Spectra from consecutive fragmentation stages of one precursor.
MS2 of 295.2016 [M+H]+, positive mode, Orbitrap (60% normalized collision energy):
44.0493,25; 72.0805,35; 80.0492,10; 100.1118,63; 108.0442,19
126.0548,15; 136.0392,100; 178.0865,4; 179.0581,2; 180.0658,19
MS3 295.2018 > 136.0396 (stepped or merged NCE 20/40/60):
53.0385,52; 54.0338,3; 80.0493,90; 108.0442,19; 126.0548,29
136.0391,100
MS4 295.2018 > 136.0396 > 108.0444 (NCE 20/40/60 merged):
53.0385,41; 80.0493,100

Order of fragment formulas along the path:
C16H27N2O3+ -(C9H21NO)-> C7H6NO2+ -(CO)-> C6H6NO+
Question: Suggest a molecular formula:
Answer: C16H26N2O3
Question: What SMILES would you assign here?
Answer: Nc1cc(C(=O)OCCN(CC)CC)ccc1OCCC
Question: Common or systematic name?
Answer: proparacaine
